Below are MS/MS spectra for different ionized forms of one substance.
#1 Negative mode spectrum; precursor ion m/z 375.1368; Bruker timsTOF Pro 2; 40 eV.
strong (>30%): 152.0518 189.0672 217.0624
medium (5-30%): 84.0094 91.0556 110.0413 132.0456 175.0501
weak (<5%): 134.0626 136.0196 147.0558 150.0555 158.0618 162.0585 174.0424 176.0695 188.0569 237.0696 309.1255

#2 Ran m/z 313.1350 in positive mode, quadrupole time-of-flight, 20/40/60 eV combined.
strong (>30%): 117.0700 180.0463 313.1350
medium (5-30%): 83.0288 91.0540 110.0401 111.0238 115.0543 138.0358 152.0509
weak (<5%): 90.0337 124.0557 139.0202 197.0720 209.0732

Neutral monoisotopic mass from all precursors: 330.1386 from 375.1368 as [M+HCOO]-; 330.1383 from 313.1350 as [M+H-H2O]+.
{"formula": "C18H19FN2O3", "fragments": "from the [M+H-H2O]+ precursor, 180.0463 C9H7FNO2+; 117.0700 C9H9+; 115.0543 C9H7+; 110.0401 C6H5FN+; 91.0540 C7H7+", "name": "5-acetamido-2-fluoro-N-(2-hydroxy-3-phenylpropyl)benzamide", "smiles": "CC(=O)Nc1ccc(F)c(C(=O)NCC(O)Cc2ccccc2)c1"}
